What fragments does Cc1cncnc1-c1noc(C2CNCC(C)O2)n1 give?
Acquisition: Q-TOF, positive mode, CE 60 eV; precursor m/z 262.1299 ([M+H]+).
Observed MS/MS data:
66.033 5
71.050 6
72.082 58
80.038 4
80.050 21
81.046 100
82.066 40
83.050 6
91.029 14
92.039 4
93.045 65
94.053 21
100.077 50
106.041 4
107.048 4
108.056 55
118.042 34
120.056 57
135.068 49
136.050 9
Ion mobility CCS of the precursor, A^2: 162.8
